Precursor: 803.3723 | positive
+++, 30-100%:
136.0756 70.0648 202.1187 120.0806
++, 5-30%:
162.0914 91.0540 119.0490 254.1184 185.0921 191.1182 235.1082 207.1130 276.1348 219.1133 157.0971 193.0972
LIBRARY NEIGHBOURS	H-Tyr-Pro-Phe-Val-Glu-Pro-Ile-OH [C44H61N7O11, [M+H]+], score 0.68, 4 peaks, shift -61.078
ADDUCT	[M+H]+
NEUTRAL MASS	802.3650
FORMULA	C40H50N8O10
PRECURSOR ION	C40H51N8O10+
FRAGMENTS	202.1187 C8H16N3O3+, 185.0921 C8H13N2O3+, 162.0914 C10H12NO+, 136.0756 C8H10NO+, 120.0806 C8H10N+, 119.0490 C8H7O+, 91.0540 C7H7+, 70.0648 C4H8N+
DIAGNOSTIC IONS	136.0756 = tyrosine immonium; 120.0806 = phenylalanine immonium; 91.0540 = benzyl/tropylium; 70.0648 = pyrrolinium (proline/pyrrolidine immonium)
GROUPS	amide; phenol; alcohol; primary amine; benzene ring; pyrrolidine
SMILES	C(N)(Cc1ccc(O)cc1)C(=O)NC(C)C(=O)NC(Cc1ccccc1)C(=O)NCC(=O)NC(Cc1ccc(O)cc1)C(=O)N1CCCC1C(=O)NC(CO)C(N)=O
NAME	Dermorphin
INSTRUMENT	Orbitrap ID-X
COLLISION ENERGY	NCE 20/30/60 merged
